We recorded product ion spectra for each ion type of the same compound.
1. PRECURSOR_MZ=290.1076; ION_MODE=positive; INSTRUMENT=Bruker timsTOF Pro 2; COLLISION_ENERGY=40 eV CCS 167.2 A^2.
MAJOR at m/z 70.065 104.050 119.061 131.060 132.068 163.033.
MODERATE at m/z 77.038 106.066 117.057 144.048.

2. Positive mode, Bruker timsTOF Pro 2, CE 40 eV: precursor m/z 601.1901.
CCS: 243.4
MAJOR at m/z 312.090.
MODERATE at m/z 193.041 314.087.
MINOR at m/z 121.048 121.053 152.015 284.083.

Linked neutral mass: 289.1003 from 290.1076 as [M+H]+; 289.1004 from 601.1901 as [2M+Na]+
1. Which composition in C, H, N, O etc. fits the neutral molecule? C13H15N5OS
2. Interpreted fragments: from the [2M+Na]+ precursor, 312.090 C13H15N5NaOS+, 152.015 C5H7NNaOS+
3. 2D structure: O=C(CSCc1nnnn1-c1ccccc1)NC1CC1
4. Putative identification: N-cyclopropyl-2-{[(1-phenyl-1H-1,2,3,4-tetrazol-5-yl)methyl]sulfanyl}acetamide
